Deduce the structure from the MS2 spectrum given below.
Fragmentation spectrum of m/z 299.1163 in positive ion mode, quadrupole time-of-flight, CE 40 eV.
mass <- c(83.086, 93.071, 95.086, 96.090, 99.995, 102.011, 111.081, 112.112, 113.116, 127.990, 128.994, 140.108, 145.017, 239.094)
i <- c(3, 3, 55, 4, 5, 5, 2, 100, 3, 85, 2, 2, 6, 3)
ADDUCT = [M+H]+
FORMULA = C14H19ClN2O3
GROUPS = ester; amide; methoxy; aryl chloride
SMILES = COC(=O)C1(CNC(=O)c2cc(Cl)c[nH]2)CCCCC1
NAME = methyl 1-{[(4-chloro-1H-pyrrol-2-yl)formamido]methyl}cyclohexane-1-carboxylate
